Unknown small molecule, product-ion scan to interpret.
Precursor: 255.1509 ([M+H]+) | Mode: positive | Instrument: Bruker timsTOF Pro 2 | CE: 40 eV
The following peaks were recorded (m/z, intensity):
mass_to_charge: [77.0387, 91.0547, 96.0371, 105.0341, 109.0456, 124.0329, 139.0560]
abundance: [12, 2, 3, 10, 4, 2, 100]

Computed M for [M+H]+: 255.1509 - 1.0073 = 254.1436
Of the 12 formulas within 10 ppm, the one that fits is C13H19FN2O2 (+2.2 ppm, RDBE 5).
Given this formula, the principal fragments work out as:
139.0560 C8H8FO+, loss of C5H12N2O
109.0456 C7H6F+, loss of C6H14N2O2; fluorobenzyl
96.0371 C6H5F+, loss of C7H15N2O2
77.0387 C6H5+, loss of C7H15FN2O2; phenyl
Cleaved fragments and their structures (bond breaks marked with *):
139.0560 *Cc1ccc(OC)c(F)c1
109.0456 *Cc1ccc(*)c(F)c1
96.0371 *c1ccc(*)c(F)c1
Top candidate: 1-[(3-fluoro-4-methoxyphenyl)methyl]-1-methyl-3-(propan-2-yl)urea, C13H19FN2O2, SMILES COc1ccc(CN(C)C(=O)NC(C)C)cc1F
